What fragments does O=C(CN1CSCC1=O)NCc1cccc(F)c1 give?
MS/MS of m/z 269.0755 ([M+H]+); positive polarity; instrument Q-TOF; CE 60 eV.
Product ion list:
above 30% of base peak	88.0215 [C3H6NS+], 109.0452 [C7H6F+]
5-30%	83.0292, 116.0174
